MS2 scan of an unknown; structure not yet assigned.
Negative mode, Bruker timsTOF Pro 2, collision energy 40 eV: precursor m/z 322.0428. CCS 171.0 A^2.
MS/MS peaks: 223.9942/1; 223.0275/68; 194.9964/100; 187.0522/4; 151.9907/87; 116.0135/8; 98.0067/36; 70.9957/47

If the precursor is [M-H]-, then M = 322.0428 + 1.0073 = 323.0501 Da.
Mass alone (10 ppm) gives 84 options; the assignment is C14H14ClN3O2S, error +1.7 ppm, RDBE 9.
Main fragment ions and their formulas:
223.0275 C10H8ClN2O2-, loss of C4H5NS
194.9964 C8H4ClN2O2-, loss of C6H9NS
187.0522 C10H7N2O2-, loss of C4H6ClNS
151.9907 C7H3ClNO-, loss of C7H10N2OS
116.0135 C7H2NO-, loss of C7H11ClN2OS
98.0067 C4H4NS-, loss of C10H9ClN2O2
Annotation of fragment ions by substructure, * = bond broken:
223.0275 *C(=O)Nc1ccc(Cl)cc1C(=O)NCC
194.9964 *NC(=O)c1cc(Cl)ccc1NC(*)=O
187.0522 *C(=O)Nc1ccc(*)cc1C(=O)NCC
98.0067 *c1scnc1C
Formula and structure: C14H14ClN3O2S; c1nc(C)c(C(=O)Nc2ccc(Cl)cc2C(=O)NCC)s1
